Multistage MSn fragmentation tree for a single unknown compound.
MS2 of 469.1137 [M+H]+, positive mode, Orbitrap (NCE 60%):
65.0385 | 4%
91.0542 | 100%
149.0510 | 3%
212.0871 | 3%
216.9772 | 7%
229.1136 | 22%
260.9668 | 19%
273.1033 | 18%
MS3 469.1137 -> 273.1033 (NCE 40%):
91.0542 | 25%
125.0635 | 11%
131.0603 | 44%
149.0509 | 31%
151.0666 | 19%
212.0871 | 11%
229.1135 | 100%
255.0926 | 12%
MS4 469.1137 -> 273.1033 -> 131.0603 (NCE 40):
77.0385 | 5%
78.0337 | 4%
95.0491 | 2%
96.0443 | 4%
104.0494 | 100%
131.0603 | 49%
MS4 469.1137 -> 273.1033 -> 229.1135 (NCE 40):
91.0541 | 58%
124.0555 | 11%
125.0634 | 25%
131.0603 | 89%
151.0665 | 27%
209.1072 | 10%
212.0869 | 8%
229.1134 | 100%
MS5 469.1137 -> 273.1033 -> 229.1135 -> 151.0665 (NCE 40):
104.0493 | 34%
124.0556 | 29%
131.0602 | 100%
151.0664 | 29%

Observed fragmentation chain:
C21H27BrFN2O4+ -(C6H13BrO2)-> C15H14FN2O2+ -(CO2)-> C14H14FN2+
Question: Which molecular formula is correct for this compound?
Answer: C21H26BrFN2O4
Question: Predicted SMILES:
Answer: CC(C)(C)OC(=O)Nc1cc(Br)c(NCC(O)COCc2ccccc2)cc1F
